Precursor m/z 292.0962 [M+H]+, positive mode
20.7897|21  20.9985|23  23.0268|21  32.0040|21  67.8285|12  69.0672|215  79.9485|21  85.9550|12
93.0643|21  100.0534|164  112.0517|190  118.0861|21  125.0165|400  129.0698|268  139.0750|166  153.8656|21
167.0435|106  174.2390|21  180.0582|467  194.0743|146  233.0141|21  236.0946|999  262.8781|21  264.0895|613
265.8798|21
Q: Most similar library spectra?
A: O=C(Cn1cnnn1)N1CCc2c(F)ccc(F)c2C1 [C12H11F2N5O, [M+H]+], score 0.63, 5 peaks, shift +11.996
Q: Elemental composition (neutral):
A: C13H14ClN5O
Q: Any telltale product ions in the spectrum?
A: 125.0165 = chlorobenzyl
Q: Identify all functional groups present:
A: amide; benzene ring; aryl chloride
Q: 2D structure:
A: O=C(Cn1cnnn1)N1CC(Cc2ccccc2Cl)C1
Q: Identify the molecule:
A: 1-{3-[(2-chlorophenyl)methyl]azetidin-1-yl}-2-(1H-1,2,3,4-tetrazol-1-yl)ethan-1-one
Q: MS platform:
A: Bruker timsTOF Pro 2
Q: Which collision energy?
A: 20 eV
Q: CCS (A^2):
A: 261.6
